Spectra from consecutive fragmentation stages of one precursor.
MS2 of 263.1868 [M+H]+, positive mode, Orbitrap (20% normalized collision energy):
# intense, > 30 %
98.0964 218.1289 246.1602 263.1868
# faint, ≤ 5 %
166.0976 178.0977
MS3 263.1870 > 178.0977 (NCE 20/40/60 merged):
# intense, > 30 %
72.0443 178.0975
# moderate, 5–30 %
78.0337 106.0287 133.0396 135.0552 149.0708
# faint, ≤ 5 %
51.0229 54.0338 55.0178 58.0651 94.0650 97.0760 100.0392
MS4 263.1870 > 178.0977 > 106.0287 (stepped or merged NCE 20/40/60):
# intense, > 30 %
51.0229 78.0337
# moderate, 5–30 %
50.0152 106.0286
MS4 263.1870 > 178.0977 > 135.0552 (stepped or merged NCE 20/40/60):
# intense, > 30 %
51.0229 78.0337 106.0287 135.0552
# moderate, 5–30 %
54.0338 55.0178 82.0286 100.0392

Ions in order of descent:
C14H23N4O+ -(C5H11N)-> C9H12N3O+ -(C3H8N2)-> C6H4NO+
C14H23N4O+ -(C5H11N)-> C9H12N3O+ -(C2H5N)-> C7H7N2O+
1. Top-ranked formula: C14H22N4O
2. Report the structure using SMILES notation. NCCC1CCN(c2ccc(C(=O)N(C)C)cn2)C1
